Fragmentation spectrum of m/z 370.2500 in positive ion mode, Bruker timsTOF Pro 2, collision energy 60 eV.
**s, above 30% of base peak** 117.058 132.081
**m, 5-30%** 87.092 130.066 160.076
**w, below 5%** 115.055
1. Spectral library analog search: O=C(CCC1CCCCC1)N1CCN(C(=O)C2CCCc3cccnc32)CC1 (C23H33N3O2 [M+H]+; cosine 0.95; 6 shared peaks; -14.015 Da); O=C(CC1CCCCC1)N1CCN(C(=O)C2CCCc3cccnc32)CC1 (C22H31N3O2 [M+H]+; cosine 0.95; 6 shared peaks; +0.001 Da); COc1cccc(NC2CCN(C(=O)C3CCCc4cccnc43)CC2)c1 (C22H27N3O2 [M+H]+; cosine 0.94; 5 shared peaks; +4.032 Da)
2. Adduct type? [M+H]+
3. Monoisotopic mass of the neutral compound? 369.2416
4. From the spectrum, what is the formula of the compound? C22H31N3O2
5. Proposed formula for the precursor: C22H32N3O2+
6. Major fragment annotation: 160.076 C10H10NO+, 132.081 C9H10N+, 130.066 C9H8N+, 117.058 C8H7N+, 115.055 C9H7+, 87.092 C4H11N2+
7. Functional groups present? amide, pyridine, piperazine
8. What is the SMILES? O=C(CCC1CCCC1)N1CCN(C(=O)C2CCCc3cccnc32)CC1
